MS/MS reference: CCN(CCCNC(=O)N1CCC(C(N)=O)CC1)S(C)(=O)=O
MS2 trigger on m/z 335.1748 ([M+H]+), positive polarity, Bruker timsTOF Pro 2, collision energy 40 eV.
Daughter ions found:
84.082 | 23.6 "C5H10N+"; 110.061 | 16.0 "C6H8NO+"; 112.076 | 100.0 "C6H10NO+"; 127.088 | 17.3 "C6H11N2O+"; 129.103 | 30.1 "C6H13N2O+"; 136.044 | 4.6 "C4H10NO2S+"; 155.082 | 9.1 "C7H11N2O2+"; 212.140 | 4.4 "C10H18N3O2+"
CCS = 173.5
